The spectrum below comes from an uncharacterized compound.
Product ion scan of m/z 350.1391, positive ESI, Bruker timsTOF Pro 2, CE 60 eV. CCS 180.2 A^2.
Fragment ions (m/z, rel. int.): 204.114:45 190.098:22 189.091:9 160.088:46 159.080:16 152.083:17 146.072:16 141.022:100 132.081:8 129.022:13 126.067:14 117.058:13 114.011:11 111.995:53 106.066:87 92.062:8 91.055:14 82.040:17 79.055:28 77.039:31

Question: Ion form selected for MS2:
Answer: [M+H]+
Question: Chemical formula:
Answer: C16H20ClN5O2
Question: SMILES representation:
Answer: OC1CC(c2nnc3n2CCOC3)CC1CNc1ccc(Cl)cn1
